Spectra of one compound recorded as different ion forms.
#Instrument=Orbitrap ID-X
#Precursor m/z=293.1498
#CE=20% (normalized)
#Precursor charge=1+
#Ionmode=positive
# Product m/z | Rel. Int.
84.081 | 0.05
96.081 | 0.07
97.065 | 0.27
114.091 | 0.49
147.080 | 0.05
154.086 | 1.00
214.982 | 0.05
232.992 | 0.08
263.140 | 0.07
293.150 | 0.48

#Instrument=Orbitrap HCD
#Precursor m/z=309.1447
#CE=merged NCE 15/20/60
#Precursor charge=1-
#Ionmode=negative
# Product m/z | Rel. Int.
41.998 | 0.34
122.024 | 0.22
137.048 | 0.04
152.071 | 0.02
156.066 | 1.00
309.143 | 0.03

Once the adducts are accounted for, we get 310.1531 from 293.1498 as [M+H-H2O]+, 310.1520 from 309.1447 as [M-H]-.
Chemical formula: C15H22N2O5. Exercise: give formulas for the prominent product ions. from the [M-H]- precursor, 156.066 C7H10NO3-; 137.048 C7H7NO2-; 41.998 CNO-. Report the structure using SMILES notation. COc1cc(OC)ccc1NC(=O)NCC1(O)CCOCC1.
